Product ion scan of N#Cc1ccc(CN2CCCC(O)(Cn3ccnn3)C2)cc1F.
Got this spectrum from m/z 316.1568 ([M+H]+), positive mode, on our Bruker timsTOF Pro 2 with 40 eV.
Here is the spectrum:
80.0497/2% (C5H6N+);84.0810/3% (C5H10N+);94.0654/5% (C6H8N+);95.0730/7%;96.0805/3% (C6H10N+);107.0294/5% (C7H4F+);134.0403/100% (C8H5FN+);148.0552/2% (C9H7FN+);177.0825/7% (C10H10FN2+);215.0979/5% (C13H12FN2+);229.1132/16% (C14H14FN2+);231.1286/4% (C14H16FN2+);247.1244/5% (C14H16FN2O+)
Collision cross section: 173.0
